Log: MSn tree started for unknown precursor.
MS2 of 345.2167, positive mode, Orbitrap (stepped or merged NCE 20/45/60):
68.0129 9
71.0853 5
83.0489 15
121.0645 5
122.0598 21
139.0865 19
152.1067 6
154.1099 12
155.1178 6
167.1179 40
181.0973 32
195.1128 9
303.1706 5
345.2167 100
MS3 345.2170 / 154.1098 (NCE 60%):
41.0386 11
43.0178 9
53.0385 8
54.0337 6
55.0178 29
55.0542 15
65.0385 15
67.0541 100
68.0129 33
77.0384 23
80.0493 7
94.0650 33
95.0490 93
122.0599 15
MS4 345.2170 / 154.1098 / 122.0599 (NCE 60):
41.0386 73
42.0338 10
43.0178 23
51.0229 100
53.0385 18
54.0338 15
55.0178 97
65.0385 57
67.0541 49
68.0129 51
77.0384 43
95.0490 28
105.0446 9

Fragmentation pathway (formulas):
C20H29N2O3+, minus C12H15O2 gives C8H14N2O+, minus CH6N gives C7H8NO+
1. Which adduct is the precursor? [M+H]+
2. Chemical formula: C20H28N2O3
3. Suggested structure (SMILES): Cc1ccc(C(C)C)c(OCC(=O)NN=C2CC(=O)CC(C)(C)C2)c1
